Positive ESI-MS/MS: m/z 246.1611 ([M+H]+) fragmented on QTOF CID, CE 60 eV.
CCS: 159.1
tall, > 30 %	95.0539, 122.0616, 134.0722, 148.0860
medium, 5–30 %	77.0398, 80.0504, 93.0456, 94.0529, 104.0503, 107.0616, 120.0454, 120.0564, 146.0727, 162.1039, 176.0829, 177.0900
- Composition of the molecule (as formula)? C14H19N3O
- functional_groups: furan
- Propose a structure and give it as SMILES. Cc1cc(-c2nnc3n2CC(C)(C)CC3)c(C)o1
